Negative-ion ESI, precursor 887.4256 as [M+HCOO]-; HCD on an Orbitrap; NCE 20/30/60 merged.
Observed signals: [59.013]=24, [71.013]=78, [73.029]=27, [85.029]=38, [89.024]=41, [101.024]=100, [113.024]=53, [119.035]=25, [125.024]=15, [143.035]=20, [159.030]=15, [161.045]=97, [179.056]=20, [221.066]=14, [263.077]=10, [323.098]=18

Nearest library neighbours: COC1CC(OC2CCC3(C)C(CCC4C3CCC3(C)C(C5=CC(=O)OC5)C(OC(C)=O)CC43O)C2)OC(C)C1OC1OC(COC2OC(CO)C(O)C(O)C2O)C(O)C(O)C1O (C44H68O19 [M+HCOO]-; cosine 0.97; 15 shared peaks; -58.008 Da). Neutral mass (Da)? 842.4300. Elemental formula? C42H66O17. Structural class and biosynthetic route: Terpenoids / Steroids. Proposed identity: Echujin. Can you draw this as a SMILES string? C1=C(C2CCC3(O)C4CCC5CC(OC6CC(OC)C(OC7OC(COC8OC(CO)C(O)C(O)C8O)C(O)C(O)C7O)C(C)O6)CCC5(C)C4CCC23C)COC1=O. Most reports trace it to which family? Apocynaceae.
